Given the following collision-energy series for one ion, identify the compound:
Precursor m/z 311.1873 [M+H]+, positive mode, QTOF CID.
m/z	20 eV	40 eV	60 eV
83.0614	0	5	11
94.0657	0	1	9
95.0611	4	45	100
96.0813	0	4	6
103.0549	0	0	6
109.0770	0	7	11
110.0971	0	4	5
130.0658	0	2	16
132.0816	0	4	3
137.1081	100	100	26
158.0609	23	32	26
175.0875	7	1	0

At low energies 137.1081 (C8H13N2+) dominates the spectrum; 95.0611 (C5H7N2+) does so at high energies.
{"fragments": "158.0609 C10H8NO+, 137.1081 C8H13N2+, 130.0658 C9H8N+, 95.0611 C5H7N2+, 83.0614 C4H7N2+", "formula": "C18H22N4O", "smiles": "CC(C)C(NC(=O)c1cn(C)c2ccccc12)c1cnn(C)c1", "name": "1-methyl-N-[2-methyl-1-(1-methyl-1H-pyrazol-4-yl)propyl]-1H-indole-3-carboxamide"}
